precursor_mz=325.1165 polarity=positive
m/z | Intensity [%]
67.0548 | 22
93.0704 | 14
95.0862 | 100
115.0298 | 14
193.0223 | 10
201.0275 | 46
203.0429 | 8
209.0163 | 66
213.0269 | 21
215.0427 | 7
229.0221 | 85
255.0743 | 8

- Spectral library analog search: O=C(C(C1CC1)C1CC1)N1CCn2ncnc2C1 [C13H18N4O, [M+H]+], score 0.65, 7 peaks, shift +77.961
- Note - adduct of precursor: [M+H]+
- Which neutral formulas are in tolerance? C19H17FN2S (-1.3 ppm), C16H15F3N2O2 (+2.0 ppm), C14H20F3O3P (-3.1 ppm); 63 CHNOPSFCl formulas within 10 ppm
- Composition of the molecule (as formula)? C16H15F3N2O2
- Structure, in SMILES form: O=C(Nc1cccc2oc(C(F)(F)F)nc12)C(C1CC1)C1CC1
- Instrument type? Bruker timsTOF Pro 2
- CE: 40 eV
- CCS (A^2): 169.2
